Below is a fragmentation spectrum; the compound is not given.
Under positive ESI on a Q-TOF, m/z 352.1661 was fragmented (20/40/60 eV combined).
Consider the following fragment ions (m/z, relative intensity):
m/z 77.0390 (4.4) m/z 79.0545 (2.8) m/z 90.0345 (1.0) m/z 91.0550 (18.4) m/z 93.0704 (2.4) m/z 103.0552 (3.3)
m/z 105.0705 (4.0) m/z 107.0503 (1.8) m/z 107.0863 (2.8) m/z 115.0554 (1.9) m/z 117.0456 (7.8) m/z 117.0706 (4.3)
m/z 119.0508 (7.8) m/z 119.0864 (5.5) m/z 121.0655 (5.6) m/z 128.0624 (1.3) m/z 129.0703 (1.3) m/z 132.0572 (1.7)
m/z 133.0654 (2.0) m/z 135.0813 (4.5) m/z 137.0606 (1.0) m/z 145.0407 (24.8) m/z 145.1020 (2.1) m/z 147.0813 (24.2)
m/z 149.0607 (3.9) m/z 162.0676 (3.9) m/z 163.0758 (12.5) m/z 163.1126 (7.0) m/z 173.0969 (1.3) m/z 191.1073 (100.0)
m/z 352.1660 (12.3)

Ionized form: [M+H]+
Which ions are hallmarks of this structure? 91.0550 = benzyl/tropylium; 77.0390 = phenyl
State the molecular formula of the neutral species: C20H21N3O3
Groups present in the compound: amide; benzene ring; imidazole
Please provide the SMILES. CCOc1cc2c(cc1CNC(=O)c1ccc3[nH]cnc3c1)OC(C)C2
